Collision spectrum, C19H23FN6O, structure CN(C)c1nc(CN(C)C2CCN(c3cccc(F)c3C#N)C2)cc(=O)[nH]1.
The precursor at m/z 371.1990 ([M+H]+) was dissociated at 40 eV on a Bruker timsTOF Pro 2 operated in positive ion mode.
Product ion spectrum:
> 312.1264 | 9 "C16H15FN5O+"
> 191.0861 | 10
> 189.0826 | 100 "C11H10FN2+"
> 187.0669 | 43 "C11H8FN2+"
> 182.1171 | 57 "C8H14N4O+"
> 181.1085 | 10 "C8H13N4O+"
> 172.0563 | 82 "C11H7FN+"
> 167.0934 | 37 "C7H11N4O+"
> 163.0678 | 7 "C9H8FN2+"
> 162.0718 | 8 "C10H9FN+"
> 154.0981 | 18 "C7H12N3O+"
> 153.0899 | 10
> 149.0514 | 30 "C8H6FN2+"
> 147.0359 | 30 "C8H4FN2+"
> 140.0825 | 18 "C6H10N3O+"
> 96.0448 | 9
CCS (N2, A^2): 184.1
